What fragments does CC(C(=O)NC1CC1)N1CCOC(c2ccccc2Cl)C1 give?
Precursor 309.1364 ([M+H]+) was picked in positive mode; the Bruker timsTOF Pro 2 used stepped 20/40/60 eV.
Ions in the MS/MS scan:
m/z (Th), norm. int., assignment
83.061, 3, C4H7N2+
103.055, 3, C8H7+
125.016, 6, C7H6Cl+
127.087, 6, C6H11N2O+
130.066, 9, C9H8N+
139.031, 3, C8H8Cl+
144.081, 4, C10H10N+
145.089, 2, C10H11N+
155.119, 9, C8H15N2O+
166.042, 3, C9H9ClN+
180.058, 14, C10H11ClN+
194.074, 2, C11H13ClN+
224.084, 100, C12H15ClNO+
309.137, 36, C16H22ClN2O2+
CCS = 172.7
